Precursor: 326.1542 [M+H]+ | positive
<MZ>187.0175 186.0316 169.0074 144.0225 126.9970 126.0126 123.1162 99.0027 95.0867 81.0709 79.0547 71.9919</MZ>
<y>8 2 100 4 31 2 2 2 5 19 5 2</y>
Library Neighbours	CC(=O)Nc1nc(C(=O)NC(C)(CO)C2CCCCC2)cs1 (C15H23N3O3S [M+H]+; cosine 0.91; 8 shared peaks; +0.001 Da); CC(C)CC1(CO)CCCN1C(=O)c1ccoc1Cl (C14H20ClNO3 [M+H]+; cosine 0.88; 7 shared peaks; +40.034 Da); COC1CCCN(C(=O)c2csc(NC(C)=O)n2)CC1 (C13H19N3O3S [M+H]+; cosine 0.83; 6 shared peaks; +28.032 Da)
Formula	C15H23N3O3S
Fragments	169.0074 C6H5N2O2S+; 126.9970 C4H3N2OS+; 95.0867 C7H11+; 81.0709 C6H9+; 79.0547 C6H7+
Smiles	c1(NC(C)=O)nc(C(=O)NC(CCO)C2CCCCC2)cs1
Name	N-(1-cyclohexyl-3-hydroxypropyl)-2-acetamido-1,3-thiazole-4-carboxamide
Instrument	Bruker timsTOF Pro 2
Collision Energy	40 eV
Ccs	269.6
